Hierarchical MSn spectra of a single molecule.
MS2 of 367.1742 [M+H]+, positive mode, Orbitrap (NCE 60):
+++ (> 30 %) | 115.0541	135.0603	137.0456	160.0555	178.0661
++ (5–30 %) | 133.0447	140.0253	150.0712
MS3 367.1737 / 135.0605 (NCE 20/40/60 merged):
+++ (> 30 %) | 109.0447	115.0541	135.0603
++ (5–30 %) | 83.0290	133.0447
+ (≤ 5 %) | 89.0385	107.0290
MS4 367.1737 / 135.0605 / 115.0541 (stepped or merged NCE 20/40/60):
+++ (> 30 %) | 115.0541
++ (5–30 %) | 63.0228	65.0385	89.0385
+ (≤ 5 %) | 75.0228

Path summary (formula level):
C18H22F3N4O+, minus C9H14F2N4O gives C9H8F+, minus FH gives C9H7+
{"formula": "C18H21F3N4O", "smiles": "C1Cc2cc(F)ccc2CN1C(=O)Nc1cnn(CC(C)C)c1C(F)F"}
